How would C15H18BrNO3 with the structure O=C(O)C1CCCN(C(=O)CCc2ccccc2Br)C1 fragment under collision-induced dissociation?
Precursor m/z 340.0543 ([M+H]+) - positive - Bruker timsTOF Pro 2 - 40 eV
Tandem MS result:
84.0806 <58%>
101.0613 <7%>
104.0628 <80%>
112.0754 <100%>
130.0866 <69%>
168.9639 <5%>
182.9814 <23%>
184.9777 <66%>
CCS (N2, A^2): 243.4
